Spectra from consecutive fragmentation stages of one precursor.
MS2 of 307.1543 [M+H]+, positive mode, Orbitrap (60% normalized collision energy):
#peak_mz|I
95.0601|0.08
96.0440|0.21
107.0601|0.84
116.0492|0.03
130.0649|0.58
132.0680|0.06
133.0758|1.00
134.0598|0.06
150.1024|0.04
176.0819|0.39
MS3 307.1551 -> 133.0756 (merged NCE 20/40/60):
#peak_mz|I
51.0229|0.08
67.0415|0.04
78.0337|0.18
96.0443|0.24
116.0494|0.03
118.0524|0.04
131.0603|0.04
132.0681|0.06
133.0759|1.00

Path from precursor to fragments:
C18H19N4O+ -(C10H10N2O)-> C8H9N2+
Q: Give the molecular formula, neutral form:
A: C18H18N4O
Q: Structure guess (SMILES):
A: O=C(Cc1c[nH]c2ccccc12)NC1CN(c2ccccn2)C1
